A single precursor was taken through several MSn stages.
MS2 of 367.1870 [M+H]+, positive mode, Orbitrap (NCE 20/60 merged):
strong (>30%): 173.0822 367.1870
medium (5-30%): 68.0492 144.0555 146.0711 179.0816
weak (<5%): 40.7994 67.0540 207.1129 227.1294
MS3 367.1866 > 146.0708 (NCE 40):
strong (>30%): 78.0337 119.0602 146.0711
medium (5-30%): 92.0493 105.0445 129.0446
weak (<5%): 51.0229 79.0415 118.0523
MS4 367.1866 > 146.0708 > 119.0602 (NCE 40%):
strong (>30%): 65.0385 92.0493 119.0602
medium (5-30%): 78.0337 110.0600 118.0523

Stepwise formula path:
C19H23N6O2+ -(C11H15N3O2)-> C8H8N3+ -(CHN)-> C7H7N2+
Formula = C19H22N6O2
Smiles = Cc1nc(N2CCC(N3CC(=O)N(C4CC4)C3=O)CC2)c2ccncc2n1
